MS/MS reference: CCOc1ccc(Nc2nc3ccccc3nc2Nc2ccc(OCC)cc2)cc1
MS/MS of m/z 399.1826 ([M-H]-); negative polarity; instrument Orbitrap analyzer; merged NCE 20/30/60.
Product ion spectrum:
S > 30 % | 370.1417 [C22H18N4O2-] 399.1809 [C24H23N4O2-] 341.1023 [C20H13N4O2-]
M 5–30 % | 248.0686 [C14H8N4O-] 118.0289 [C7H4NO-] 222.0655 221.0578 234.0655 [C14H8N3O-]
